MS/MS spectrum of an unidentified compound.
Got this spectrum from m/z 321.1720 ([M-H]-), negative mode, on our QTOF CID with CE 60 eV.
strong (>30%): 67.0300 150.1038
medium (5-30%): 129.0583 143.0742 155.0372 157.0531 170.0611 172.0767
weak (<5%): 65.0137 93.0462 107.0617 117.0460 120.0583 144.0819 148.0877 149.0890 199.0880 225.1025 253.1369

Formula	C19H22N4O
Smiles	CCc1cccc2c(C(=O)N3CCCC(n4ccnc4)C3)c[nH]c12
